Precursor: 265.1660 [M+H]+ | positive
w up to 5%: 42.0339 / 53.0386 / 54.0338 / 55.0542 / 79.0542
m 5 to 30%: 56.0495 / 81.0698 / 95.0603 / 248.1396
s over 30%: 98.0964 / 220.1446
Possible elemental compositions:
C13H20N4O2 (+0.4 ppm), C13H28OS2 (+2.1 ppm), C10H21FN4O3 (-4.0 ppm); 4 CHNOPSFCl formulas within 5 ppm
Which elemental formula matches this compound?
C13H20N4O2
Fragmentation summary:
248.1396 C13H18N3O2+; 220.1446 C12H18N3O+; 98.0964 C6H12N+; 95.0603 C5H7N2+; 81.0698 C6H9+; 56.0495 C3H6N+; 42.0339 C2H4N+
Which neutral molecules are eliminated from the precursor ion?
H3N (ammonia) to 248.1396, CH3NO (formamide (or NH3 + CO)) to 220.1446
What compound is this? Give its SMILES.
NC(=O)C1(NC(=O)Cc2cnn(C)c2)CCCCC1
Which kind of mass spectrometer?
Orbitrap ID-X, MSn scans merged into one pseudo-MS2
Energy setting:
NCE 15/20/40/60 merged
